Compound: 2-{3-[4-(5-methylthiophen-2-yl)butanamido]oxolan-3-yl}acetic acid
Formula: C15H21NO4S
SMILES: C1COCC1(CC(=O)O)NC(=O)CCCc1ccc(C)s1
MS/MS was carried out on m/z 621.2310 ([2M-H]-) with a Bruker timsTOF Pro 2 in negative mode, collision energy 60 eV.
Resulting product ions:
97.029 (8); 97.034 (4); 144.065 (100); 148.077 (5); 182.063 (51); 310.112 (42)
CCS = 243.5
